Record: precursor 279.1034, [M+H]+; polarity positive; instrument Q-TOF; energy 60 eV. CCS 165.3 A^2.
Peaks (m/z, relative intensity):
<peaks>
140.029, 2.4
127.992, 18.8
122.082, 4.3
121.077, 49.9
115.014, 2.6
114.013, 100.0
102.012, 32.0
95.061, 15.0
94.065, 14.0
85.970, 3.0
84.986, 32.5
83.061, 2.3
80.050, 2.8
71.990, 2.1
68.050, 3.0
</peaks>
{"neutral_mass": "278.0950", "precursor_ion": "C11H15N6OS+", "fragments": "127.992 C3H2N3OS+, 121.077 C7H9N2+, 114.013 C3H4N3S+, 102.012 C2H4N3S+, 95.061 C5H7N2+, 94.065 C6H8N+, 84.986 C2HN2S+, 68.050 C4H6N+", "formula": "C11H14N6OS", "rdbe": "8", "groups": "amide; tertiary amine; pyrazole", "smiles": "Cc1cnn(C2CN(CC(=O)Nc3nncs3)C2)c1"}
